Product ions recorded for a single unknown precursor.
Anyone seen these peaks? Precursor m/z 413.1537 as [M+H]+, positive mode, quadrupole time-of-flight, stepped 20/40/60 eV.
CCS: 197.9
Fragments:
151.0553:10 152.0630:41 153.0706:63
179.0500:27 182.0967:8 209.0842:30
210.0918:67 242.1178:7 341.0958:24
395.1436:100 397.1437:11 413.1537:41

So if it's [M+H]+, the molecule itself is 413.1537 - 1.0073 = 412.1464 Da.
Against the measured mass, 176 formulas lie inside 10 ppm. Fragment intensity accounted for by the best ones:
C21H22FN4O2P 0.0 ppm, 97%
C20H18F2N6O2 +1.2 ppm, 97%
C22H24N2O4S +1.8 ppm, 97%
Explained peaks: C22H24N2O4S ties C20H18F2N6O2. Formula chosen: C22H24N2O4S (+1.8 ppm, RDBE 12).
Assign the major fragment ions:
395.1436 C22H23N2O3S+, loss of water (H2O)
341.0958 C18H17N2O3S+, loss of C4H8O
210.0918 C14H12NO+, loss of C8H13NO3S
182.0967 C13H12N+, loss of C9H13NO4S
179.0500 C13H7O+, loss of C9H18N2O3S
Substructures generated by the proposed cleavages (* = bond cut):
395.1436 *C1C2CC3CN(S(=O)(=O)c4ccc(C(=O)N(C)c5ccccc5)cc4)C1C3C2
210.0918 *c1ccc(C(=O)N(C)c2ccccc2)cc1
The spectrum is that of 4-({2-hydroxy-4-azatricyclo[4.2.1.0,3,7]nonan-4-yl}sulfonyl)-N-methyl-N-phenylbenzamide, C22H24N2O4S, SMILES CN(C(=O)c1ccc(S(=O)(=O)N2CC3CC4CC3C2C4O)cc1)c1ccccc1.
